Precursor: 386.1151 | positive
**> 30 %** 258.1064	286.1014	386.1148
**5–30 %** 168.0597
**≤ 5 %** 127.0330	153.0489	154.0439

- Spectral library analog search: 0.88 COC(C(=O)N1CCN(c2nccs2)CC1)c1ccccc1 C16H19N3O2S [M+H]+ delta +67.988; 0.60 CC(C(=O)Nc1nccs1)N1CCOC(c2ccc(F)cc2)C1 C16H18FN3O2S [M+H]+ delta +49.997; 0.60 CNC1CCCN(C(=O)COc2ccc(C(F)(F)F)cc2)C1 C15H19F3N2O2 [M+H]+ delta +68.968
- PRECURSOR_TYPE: [M+H]+
- Formulas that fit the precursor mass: C17H18F3N3O2S (+1.7 ppm), C11H21ClFN7O3S (-5.4 ppm), C27H15NO2 (-6.4 ppm), C12H19N9O2S2 (-6.5 ppm), C11H17F2N5O8 (+8.6 ppm); 140 CHNOPSFCl formulas within 10 ppm
- What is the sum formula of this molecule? C17H18F3N3O2S
- Which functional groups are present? amide; benzene ring; piperazine; thiazole; trifluoromethyl
- SMILES: O=C(C(OCC(F)(F)F)c1ccccc1)N1CCN(c2nccs2)CC1
- Which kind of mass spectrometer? Bruker timsTOF Pro 2
- CE: 20 eV
- Collision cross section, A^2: 183.6
